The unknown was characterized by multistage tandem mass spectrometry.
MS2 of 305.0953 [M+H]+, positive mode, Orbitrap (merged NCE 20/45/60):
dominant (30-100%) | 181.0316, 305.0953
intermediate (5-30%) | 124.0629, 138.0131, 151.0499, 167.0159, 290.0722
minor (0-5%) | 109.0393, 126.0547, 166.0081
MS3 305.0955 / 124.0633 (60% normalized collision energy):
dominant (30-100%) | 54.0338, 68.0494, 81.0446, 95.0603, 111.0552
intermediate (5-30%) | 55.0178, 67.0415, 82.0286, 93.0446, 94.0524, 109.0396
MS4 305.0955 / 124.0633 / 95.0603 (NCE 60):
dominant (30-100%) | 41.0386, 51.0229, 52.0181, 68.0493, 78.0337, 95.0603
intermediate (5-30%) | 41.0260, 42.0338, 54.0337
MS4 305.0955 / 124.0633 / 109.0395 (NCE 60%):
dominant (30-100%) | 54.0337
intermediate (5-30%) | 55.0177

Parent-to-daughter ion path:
C15H17N2O3S+, minus C9H9O2S gives C6H8N2O+, minus CHO gives C5H7N2+
C15H17N2O3S+, minus C9H9O2S gives C6H8N2O+, minus CH3 gives C5H5N2O+
1. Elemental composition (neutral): C15H16N2O3S
2. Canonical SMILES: c1cc(C(=O)Nc2ccc(OC)nc2)c(OC)cc1SC
